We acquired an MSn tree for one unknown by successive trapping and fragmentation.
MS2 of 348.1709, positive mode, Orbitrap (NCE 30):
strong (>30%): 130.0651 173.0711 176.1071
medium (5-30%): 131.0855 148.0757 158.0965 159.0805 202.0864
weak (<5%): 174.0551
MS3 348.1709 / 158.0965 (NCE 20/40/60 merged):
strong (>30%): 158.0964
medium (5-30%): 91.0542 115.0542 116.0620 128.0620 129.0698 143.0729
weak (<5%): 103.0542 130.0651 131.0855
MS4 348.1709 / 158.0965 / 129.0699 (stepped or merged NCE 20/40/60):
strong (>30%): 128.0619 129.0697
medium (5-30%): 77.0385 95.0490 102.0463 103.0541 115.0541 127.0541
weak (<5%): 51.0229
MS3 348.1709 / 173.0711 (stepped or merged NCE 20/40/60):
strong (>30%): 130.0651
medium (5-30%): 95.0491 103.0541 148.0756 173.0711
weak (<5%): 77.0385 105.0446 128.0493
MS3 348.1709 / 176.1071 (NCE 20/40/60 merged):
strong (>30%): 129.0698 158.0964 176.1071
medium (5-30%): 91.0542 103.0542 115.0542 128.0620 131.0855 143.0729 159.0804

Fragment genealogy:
C21H22N3O2+, minus C10H10N2O2 gives C11H12N+, minus CH3N gives C10H9+
C21H22N3O2+, minus C11H13NO gives C10H9N2O+
C21H22N3O2+, minus C10H8N2O gives C11H14NO+
adduct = [M+H]+
formula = C21H21N3O2
smiles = O=C(NCc1cccc2cc[nH]c12)N1CCC2(C1)OCc1ccccc12
